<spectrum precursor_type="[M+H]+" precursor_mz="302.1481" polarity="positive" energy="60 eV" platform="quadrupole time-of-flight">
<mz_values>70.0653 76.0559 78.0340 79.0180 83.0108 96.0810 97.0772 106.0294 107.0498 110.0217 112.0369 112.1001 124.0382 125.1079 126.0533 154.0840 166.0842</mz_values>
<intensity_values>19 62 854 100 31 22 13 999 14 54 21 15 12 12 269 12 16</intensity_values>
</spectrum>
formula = C14H18F3N3O
smiles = CC1(C)CN(CC(F)(F)F)CCN1Cc1ccc(C#N)o1
